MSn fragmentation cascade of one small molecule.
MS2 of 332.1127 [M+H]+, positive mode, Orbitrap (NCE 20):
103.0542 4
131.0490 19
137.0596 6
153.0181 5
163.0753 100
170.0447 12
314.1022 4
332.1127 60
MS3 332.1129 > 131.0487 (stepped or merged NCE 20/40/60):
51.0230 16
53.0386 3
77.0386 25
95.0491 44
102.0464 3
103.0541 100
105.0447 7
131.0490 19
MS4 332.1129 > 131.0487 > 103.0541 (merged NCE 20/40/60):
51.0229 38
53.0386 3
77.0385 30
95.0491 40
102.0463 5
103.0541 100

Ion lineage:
C17H18NO6+ -(C8H11NO5)-> C9H7O+ -(CO)-> C8H7+
Which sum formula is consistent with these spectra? C17H17NO6. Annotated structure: COc1cccc2c1OCC(NC(=O)c1cc(C)c(C(=O)O)o1)C2.
